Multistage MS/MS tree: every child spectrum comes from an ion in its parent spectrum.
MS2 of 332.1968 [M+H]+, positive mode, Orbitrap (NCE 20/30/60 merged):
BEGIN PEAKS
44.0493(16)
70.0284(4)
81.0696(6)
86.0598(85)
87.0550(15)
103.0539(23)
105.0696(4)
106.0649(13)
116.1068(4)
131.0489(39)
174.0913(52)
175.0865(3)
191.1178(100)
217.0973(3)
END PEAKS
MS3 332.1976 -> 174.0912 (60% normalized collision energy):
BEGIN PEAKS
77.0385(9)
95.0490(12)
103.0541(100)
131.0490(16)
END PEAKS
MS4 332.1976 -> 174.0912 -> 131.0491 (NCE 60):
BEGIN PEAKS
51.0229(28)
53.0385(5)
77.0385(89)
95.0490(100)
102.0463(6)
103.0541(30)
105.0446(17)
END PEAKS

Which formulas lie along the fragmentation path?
C18H26N3O3+ -(C7H14N2O2)-> C11H12NO+ -(C2H5N)-> C9H7O+
Question: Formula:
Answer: C18H25N3O3
Question: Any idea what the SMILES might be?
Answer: c1cccc(C2CC(=O)NCCN2C(=O)NC2CCC(O)CC2)c1
